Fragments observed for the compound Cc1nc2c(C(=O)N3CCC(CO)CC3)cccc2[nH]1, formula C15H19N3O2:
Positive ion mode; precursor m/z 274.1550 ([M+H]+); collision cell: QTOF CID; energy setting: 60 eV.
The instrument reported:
strong (>30%): 104.050 [C7H6N+] 131.061 [C8H7N2+]
medium (5-30%): 77.040 [C6H5+] 90.035 [C6H4N+]
weak (<5%): 105.045 116.037 [C7H4N2+]
